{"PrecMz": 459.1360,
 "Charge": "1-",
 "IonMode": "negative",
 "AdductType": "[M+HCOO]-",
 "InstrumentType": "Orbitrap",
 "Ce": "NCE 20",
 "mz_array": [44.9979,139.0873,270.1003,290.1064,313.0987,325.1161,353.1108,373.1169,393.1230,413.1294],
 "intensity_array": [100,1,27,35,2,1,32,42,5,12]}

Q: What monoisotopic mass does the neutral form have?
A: 414.1378
Q: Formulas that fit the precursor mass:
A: C17H20F6N2O3 (0.0 ppm), C17H23FN4O5S (+1.2 ppm), C15H25F3N4O2S2 (+1.7 ppm); 95 CHNOPSFCl formulas within 5 ppm
Q: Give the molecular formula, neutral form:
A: C17H20F6N2O3
Q: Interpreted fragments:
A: 413.1294 C17H19F6N2O3-; 393.1230 C17H18F5N2O3-; 373.1169 C17H17F4N2O3-; 353.1108 C17H16F3N2O3-
Q: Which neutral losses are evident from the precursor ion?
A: CH2O2 (formic acid from the adduct) to 413.1294
Q: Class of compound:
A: Benzoic acids and derivatives
Q: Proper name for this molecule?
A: flecainide
Q: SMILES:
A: O=C(NCC1CCCCN1)c1cc(OCC(F)(F)F)ccc1OCC(F)(F)F
